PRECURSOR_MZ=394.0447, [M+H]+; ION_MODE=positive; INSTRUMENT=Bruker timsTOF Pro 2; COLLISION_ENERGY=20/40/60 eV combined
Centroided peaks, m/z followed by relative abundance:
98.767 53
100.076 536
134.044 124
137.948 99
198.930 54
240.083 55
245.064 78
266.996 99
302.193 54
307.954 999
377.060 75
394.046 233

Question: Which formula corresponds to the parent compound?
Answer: C14H12Cl2F3N5O
Question: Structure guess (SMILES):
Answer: c1(C(F)(F)F)c(C(=O)N2CCNCC2)cnn1-c1ncc(Cl)cc1Cl
Question: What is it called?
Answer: 1-[1-(3,5-dichloropyridin-2-yl)-5-(trifluoromethyl)-1H-pyrazole-4-carbonyl]piperazine
